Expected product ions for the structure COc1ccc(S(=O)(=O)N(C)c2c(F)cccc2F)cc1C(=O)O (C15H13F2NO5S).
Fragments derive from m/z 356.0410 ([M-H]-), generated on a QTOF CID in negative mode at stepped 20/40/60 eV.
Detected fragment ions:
x=76.033 y=26
x=95.031 y=21
x=139.994 y=100
x=141.001 y=54
x=142.048 y=21
x=200.089 y=62
x=228.084 y=76
x=282.041 y=55
